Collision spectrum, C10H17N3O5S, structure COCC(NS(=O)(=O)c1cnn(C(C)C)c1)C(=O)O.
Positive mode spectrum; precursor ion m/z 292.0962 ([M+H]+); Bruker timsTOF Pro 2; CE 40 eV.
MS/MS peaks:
**STRONG, above 30% of base peak** 73.053	74.060	130.991
**MEDIUM, 5-30%** 69.045	81.045	83.024	88.040	108.056	114.996
**WEAK, below 5%** 67.029	72.045	117.012	120.067	121.066	134.093	204.047
Ion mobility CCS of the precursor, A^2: 166.0
